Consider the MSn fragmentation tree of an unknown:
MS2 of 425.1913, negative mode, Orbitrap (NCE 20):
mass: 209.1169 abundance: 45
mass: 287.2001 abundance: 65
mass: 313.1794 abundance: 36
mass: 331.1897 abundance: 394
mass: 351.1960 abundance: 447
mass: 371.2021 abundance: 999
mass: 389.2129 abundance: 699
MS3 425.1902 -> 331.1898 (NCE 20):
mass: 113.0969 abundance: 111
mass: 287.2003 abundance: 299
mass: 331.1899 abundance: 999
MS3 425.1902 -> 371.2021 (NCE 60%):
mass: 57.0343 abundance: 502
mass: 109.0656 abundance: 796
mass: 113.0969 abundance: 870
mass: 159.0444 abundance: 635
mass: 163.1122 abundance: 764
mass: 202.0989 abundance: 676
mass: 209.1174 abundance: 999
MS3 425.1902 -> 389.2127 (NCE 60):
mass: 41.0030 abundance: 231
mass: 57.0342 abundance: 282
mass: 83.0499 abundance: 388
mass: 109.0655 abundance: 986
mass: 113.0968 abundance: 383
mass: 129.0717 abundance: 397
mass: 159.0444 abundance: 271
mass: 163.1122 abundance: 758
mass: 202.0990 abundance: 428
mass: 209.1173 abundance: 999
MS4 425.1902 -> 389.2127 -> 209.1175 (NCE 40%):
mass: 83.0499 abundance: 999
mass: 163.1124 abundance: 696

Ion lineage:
C20H32ClF2O5- -(ClF2H5O)-> C20H27O4-
C20H32ClF2O5- -(ClH3O)-> C20H29F2O4-
C20H32ClF2O5- -(ClH)-> C20H31F2O5- -(C8H14F2O2)-> C12H17O3-
Adduct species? [M+Cl]-. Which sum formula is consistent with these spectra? C20H32F2O5. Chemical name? Prostan-1-oic acid, 16,16-difluoro-11-hydroxy-9,15-dioxo-, (11alpha)-. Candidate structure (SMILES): CCCCC(F)(F)C(=O)CCC1C(O)CC(=O)C1CCCCCCC(=O)O.
